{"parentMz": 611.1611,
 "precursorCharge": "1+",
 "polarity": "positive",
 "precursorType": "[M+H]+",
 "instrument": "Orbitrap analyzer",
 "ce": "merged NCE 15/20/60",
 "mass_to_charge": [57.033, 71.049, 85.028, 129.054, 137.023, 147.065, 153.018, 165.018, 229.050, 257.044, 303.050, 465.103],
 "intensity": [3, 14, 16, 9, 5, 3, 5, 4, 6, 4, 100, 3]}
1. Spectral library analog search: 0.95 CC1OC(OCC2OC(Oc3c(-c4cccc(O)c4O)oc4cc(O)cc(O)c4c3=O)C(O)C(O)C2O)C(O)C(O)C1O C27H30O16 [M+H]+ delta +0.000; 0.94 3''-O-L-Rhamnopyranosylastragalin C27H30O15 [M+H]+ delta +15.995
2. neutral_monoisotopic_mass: 610.1534
3. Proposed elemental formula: C27H30O16
4. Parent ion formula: C27H31O16+
5. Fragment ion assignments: 303.050 C15H11O7+, 257.044 C14H9O5+, 165.018 C8H5O4+, 153.018 C7H5O4+, 137.023 C7H5O3+, 129.054 C6H9O3+, 85.028 C4H5O2+, 71.049 C4H7O+
6. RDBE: 13
7. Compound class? Flavonoids / Flavonoid glycosides
8. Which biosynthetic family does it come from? Shikimates and Phenylpropanoids > Flavonoids
9. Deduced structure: CC1OC(OCC2OC(Oc3c(-c4ccc(O)c(O)c4)oc4cc(O)cc(O)c4c3=O)C(O)C(O)C2O)C(O)C(O)C1O
10. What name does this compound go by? RUTIN
11. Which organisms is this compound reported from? Hypericum perforatum, Styphnolobium japonicum, Vitis vinifera, Ginkgo biloba and others
